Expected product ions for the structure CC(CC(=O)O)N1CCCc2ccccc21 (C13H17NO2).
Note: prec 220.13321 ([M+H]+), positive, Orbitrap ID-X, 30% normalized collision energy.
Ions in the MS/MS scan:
# high (over 30%)
133.08865 [C9H11N+], 160.11215 [C11H14N+]
# mid (5 to 30%)
106.06517 [C7H8N+], 134.09650 [C9H12N+], 220.13329 [C13H18NO2+]
# low (up to 5%)
132.08090 [C9H10N+]
